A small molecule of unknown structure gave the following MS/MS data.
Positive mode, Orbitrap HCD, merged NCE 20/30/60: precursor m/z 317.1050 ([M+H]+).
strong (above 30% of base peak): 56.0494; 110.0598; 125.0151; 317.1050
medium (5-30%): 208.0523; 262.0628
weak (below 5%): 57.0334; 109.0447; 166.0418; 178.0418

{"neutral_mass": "316.0979", "precursor_ion": "C17H18ClN2O2+", "fragments": "125.0151 C7H6Cl+, 110.0598 C6H8NO+, 56.0494 C3H6N+", "diagnostic_ions": "125.0151 = chlorobenzyl", "formula": "C17H17ClN2O2", "rdbe": "10", "groups": "amide, benzene ring, pyridine, aryl chloride", "smiles": "Cc1cc(OC2CN(C(=O)Cc3ccc(Cl)cc3)C2)ccn1"}
